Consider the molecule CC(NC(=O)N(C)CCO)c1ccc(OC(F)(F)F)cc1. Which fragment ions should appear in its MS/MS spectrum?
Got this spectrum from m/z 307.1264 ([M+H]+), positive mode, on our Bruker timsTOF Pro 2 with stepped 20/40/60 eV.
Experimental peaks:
strong (>30%): 76.076 [C3H10NO+] 77.039 [C6H5+] 103.055 [C8H7+] 189.053 [C9H8F3O+]
medium (5-30%): 68.995 [CF3+] 123.061 307.127 [C13H18F3N2O3+]
weak (<5%): 101.072 [C4H9N2O+] 102.047 [C8H6+] 119.082 [C4H11N2O2+] 149.041
Ion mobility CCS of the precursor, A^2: 170.6
